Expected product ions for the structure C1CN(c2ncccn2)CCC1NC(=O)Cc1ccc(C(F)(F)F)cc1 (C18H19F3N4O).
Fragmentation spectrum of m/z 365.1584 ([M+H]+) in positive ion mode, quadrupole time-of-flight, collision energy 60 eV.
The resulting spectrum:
| Ion m/z | Intensity | Ion |
| :--- | :--- | :--- |
| 108.0558 | 100 | C5H6N3+ |
| 134.0715 | 80 | C7H8N3+ |
| 159.0420 | 29 | C8H6F3+ |
| 79.0298 | 24 |  |
| 109.0490 | 12 |  |
| 162.1031 | 12 | C9H12N3+ |
| 81.0454 | 9 |  |
| 106.0402 | 7 | C5H4N3+ |
| 133.0667 | 6 |  |
| 96.0557 | 5 | C4H6N3+ |
| 120.0563 | 5 |  |
| 107.0606 | 4 | C6H7N2+ |
| 160.0875 | 4 |  |
| 147.0791 | 4 |  |
| 146.0723 | 3 |  |
| 92.0498 | 2 | C6H6N+ |
